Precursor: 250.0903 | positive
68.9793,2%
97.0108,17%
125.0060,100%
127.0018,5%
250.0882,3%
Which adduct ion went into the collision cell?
[M+H-H2O]+
Deduce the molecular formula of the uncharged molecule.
C13H17NO3S
Precursor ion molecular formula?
C13H16NO2S+
Formula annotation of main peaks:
125.0060 C6H5OS+, 97.0108 C5H5S+
Index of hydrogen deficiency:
6
Give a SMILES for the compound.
Cc1cscc1C(=O)N(CC(C)C(=O)O)C1CC1
Which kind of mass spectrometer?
Bruker timsTOF Pro 2
Which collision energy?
20/40/60 eV combined
Collision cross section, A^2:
149.8
